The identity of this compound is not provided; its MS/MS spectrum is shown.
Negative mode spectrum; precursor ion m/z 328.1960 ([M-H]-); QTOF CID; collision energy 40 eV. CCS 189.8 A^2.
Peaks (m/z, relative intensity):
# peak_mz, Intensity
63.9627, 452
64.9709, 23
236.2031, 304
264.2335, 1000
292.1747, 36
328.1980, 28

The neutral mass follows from [M-H]- as 328.1960 + 1.0073 = 329.2033 Da.
15 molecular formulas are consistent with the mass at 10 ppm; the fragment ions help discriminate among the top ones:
C17H31NO3S +2.5 ppm, 100%
C13H30F2N3O2P -3.3 ppm, 19%
C15H28FN5S -5.1 ppm, 19%
C10H28FN7O2S +7.2 ppm, 100%
Equal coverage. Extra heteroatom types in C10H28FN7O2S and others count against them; C17H31NO3S stands (+2.5 ppm, RDBE 3).
Diagnostic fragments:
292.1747 C17H26NOS-, loss of two waters (H4O2)
264.2335 C17H30NO-, loss of sulfur dioxide (O2S)
236.2031 C15H26NO-, loss of C2H4O2S
63.9627 O2S-, loss of C17H30NO
Fragment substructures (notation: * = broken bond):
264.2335 *CCC(CC*)C(=O)NC1CCC(C(C)(C)CC)CC1
The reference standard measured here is N-[4-(2-methylbutan-2-yl)cyclohexyl]-1,1-dioxo-1lambda6-thiane-4-carboxamide, C17H31NO3S, CCC(C)(C)C1CCC(NC(=O)C2CCS(=O)(=O)CC2)CC1.
